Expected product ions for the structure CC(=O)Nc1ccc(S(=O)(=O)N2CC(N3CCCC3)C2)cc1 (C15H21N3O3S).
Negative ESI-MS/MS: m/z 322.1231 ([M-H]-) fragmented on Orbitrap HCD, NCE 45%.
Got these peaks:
[77.9649, 7]
[79.9567, 8]
[94.0291, 5]
[122.0239, 13]
[133.0525, 63]
[134.0610, 3]
[149.0473, 100]
[161.0711, 4]
[197.0142, 61]
[198.0220, 7]
[225.0329, 58]
[322.1222, 33]
